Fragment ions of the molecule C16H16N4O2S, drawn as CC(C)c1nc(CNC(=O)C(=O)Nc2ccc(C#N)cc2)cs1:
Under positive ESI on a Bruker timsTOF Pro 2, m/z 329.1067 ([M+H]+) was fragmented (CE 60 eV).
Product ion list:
Mass	norm. int.	assignment
70.996	100
90.035	3	C6H4N+
96.082	3
98.007	6	C4H4NS+
102.035	4	C7H4N+
106.065	3	C7H8N+
107.073	4
112.021	3	C5H6NS+
113.030	3	C5H7NS+
117.045	7	C7H5N2+
140.054	81	C7H10NS+
145.040	3	C8H5N2O+
Collision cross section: 187.2
